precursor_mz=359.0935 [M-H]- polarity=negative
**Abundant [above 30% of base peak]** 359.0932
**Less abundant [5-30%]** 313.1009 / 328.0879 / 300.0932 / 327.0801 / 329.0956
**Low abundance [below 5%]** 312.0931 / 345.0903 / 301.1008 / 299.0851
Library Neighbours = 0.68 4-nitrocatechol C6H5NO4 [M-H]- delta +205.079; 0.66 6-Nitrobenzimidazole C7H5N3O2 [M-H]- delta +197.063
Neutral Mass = 360.1023
Candidate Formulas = C10H19F2N4O6P (-0.7 ppm), C23H12N4O (-0.9 ppm), C11H19ClF2N4O5 (-1.2 ppm), C20H13FN4O2 (-4.1 ppm), C10H16F4N6O2S (+4.5 ppm); 58 CHNOPSFCl formulas within 5 ppm
Formula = C20H13FN4O2
Class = Imidazoles
Smiles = O=[N+]([O-])c1ccc(-c2nc(-c3ccc(F)cc3)c(-c3ccncc3)[nH]2)cc1
Instrument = Orbitrap ID-X
Collision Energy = stepped or merged NCE 20/60
